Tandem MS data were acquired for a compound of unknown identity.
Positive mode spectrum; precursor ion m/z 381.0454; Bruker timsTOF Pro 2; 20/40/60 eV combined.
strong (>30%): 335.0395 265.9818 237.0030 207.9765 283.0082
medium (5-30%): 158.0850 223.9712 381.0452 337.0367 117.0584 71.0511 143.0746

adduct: [M+H]+
formula: C16H17BrN2O4
smiles: C(c1c[nH]c2ccc(Br)cc12)C(NC(=O)C1CCCO1)C(=O)O
